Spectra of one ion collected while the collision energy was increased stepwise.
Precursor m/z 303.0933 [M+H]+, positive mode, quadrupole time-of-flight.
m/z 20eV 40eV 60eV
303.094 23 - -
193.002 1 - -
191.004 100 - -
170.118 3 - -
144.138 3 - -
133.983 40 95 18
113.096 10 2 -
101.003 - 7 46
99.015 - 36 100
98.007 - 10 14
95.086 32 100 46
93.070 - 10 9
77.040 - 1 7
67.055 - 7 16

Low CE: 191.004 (C6H8ClN2OS+) most intense. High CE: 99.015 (C4H5NS+) most intense.
Question: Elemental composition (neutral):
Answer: C13H19ClN2O2S
Question: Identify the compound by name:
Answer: 3-(2-chlorothiophen-3-yl)-1-[4-(hydroxymethyl)cyclohexyl]-1-methylurea
Question: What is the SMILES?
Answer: CN(C(=O)Nc1ccsc1Cl)C1CCC(CO)CC1
